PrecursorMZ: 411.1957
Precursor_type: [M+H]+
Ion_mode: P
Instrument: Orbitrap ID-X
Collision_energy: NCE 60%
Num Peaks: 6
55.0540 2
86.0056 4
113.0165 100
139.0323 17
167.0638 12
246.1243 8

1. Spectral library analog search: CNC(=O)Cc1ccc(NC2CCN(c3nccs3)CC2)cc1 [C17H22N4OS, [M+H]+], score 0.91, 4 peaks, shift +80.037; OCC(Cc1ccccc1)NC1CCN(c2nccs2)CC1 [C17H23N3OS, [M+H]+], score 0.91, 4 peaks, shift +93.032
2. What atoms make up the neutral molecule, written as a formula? C21H26N6OS
3. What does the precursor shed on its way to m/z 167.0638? C13H16N4O
4. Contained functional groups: amide, benzene ring, piperidine, thiazole
5. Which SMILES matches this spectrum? Cc1nc(C(=O)NC2CCN(c3nccs3)CC2)nn1-c1ccccc1C(C)C
